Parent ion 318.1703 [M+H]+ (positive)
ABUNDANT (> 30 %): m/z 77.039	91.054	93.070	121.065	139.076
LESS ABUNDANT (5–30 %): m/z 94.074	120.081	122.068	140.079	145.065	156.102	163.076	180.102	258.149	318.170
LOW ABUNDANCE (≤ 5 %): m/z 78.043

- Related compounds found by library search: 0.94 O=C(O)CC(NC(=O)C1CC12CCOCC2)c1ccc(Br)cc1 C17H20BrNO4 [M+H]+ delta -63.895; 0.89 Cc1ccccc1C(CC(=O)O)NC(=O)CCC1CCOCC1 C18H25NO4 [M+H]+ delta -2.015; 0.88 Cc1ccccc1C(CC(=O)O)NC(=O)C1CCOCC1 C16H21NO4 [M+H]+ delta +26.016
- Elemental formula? C18H23NO4
- State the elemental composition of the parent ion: C18H24NO4+
- 2D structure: Cc1ccccc1C(CC(=O)O)NC(=O)C1CC12CCOCC2
- MS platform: Bruker timsTOF Pro 2
- Energy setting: 20/40/60 eV combined
- CCS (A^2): 176.3
